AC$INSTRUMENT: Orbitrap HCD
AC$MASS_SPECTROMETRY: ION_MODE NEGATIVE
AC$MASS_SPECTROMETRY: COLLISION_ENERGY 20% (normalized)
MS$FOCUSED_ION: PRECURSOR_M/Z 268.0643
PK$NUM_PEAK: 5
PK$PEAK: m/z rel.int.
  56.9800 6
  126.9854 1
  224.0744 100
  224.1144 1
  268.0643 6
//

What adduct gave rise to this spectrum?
[M-H]-
Monoisotopic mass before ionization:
269.0722
Based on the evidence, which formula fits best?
C12H15NO4S
What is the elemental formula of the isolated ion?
C12H14NO4S-
Formula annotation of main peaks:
224.0744 C11H14NO2S-
Neutral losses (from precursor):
CO2 (carbon dioxide) to 224.0744
Enter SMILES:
CCC1COCCN1C(=O)c1ccc(C(=O)O)s1
